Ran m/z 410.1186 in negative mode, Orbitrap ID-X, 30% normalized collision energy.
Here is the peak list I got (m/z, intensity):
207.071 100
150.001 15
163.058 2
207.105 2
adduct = [M-H]-
neutral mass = 411.1253
formula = C21H21N3O4S
groups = amide; thioether; benzene ring
smiles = CCCCC(=O)Nc1ccc(SCc2nnc(-c3ccc4c(c3)OCO4)o2)cc1
name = N-[4-({[5-(2H-1,3-BENZODIOXOL-5-YL)-1,3,4-OXADIAZOL-2-YL]METHYL}SULFANYL)PHENYL]PENTANAMIDE
